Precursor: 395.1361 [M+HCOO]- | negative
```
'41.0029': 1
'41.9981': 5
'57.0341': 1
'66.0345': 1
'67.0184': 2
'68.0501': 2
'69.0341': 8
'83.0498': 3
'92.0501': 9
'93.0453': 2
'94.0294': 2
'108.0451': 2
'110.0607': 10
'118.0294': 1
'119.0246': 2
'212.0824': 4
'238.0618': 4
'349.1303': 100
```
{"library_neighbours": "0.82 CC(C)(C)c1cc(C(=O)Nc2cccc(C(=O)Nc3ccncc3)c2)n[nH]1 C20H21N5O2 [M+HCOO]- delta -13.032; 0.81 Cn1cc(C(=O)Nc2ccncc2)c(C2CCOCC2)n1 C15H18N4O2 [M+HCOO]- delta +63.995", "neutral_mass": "350.1379", "formula": "C19H18N4O3", "fragments": "349.1303 C19H17N4O3-; 110.0607 C6H8NO-; 92.0501 C6H6N-", "neutral_losses": "CH2O2 (formic acid from the adduct) to 349.1303", "smiles": "Cc1noc(C)c1CC(=O)Nc1cccc(C(=O)Nc2ccccn2)c1", "instrument": "Orbitrap ID-X", "collision_energy": "merged NCE 15/20/60"}
